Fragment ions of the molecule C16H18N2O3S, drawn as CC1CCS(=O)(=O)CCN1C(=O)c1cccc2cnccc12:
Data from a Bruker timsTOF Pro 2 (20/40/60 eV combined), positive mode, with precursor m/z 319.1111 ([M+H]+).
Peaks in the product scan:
103.055 41
128.051 39 C9H6N+
129.058 185 C9H7N+
130.066 150 C9H8N+
143.073 120
156.045 128 C10H6NO+
156.081 43
158.060 276 C10H8NO+
199.087 62 C12H11N2O+
319.112 999 C16H19N2O3S+
Collision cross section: 174.7
